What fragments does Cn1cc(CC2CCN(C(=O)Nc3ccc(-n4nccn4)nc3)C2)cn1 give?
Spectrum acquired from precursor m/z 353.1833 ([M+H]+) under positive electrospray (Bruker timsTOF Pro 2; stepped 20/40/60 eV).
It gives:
abundant [over 30%] at m/z 161.046, 188.057 [C8H6N5O+], 353.184 [C17H21N8O+].
less abundant [5 to 30%] at m/z 95.061 [C5H7N2+], 106.040 [C5H4N3+], 107.024, 119.024 [C6H3N2O+], 134.035 [C6H4N3O+], 166.134 [C9H16N3+], 192.113 [C10H14N3O+].
low abundance [up to 5%] at m/z 91.030 [C5H3N2+], 149.108 [C9H13N2+].
Collision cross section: 186.1
